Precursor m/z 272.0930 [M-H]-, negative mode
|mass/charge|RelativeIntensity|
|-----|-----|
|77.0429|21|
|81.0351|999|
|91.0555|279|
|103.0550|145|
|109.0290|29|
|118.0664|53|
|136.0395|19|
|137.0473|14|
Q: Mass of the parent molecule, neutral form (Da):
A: 273.1001
Q: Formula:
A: C15H15NO4
Q: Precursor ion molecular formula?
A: C15H14NO4-
Q: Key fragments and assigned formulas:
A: 103.0550 C8H7-; 91.0555 C7H7-; 81.0351 C5H5O-
Q: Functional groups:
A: carboxylic acid; amide; benzene ring; furan
Q: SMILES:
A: Cc1ccc(C(=O)NC(Cc2ccccc2)C(=O)O)o1
Q: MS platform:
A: Bruker timsTOF Pro 2
Q: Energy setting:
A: 40 eV
Q: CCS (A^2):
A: 167.1
